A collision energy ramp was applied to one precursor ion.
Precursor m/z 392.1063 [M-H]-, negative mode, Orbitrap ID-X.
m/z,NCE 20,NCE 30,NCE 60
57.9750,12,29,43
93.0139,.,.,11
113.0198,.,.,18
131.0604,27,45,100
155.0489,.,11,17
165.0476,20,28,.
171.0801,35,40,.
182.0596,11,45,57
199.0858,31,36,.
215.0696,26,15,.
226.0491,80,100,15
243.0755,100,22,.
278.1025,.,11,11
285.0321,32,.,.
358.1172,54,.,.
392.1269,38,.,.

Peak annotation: 243.0755 C13H11N2O3-; 226.0491 C13H8NO3-; 199.0858 C12H11N2O-; 165.0476 C8H9N2S-; 57.9750 CNS-
Provide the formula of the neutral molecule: C21H19N3O3S
What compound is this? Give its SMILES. Cc1cc(C(=O)O)ccc1-c1ccc(C=NNC(=S)NCc2ccccc2)o1
